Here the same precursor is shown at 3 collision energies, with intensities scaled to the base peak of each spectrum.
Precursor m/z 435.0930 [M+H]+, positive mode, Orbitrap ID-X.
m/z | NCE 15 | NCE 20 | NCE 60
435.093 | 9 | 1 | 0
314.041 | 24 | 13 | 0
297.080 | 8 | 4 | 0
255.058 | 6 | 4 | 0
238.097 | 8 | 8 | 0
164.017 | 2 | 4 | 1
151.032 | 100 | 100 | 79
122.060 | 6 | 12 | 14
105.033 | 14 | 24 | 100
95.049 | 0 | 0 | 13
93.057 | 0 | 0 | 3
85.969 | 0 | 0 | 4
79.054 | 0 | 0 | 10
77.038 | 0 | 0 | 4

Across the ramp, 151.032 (C7H7N2S+) is the base peak at the low end and 105.033 (C7H5O+) at the high end.
State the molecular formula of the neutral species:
C22H18N4O2S2
Proposed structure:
O=C(NC(=S)Nc1ccccc1NC(=S)NC(=O)c1ccccc1)c1ccccc1
Which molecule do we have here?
N-[[2-(benzoylcarbamothioylamino)phenyl]carbamothioyl]benzamide
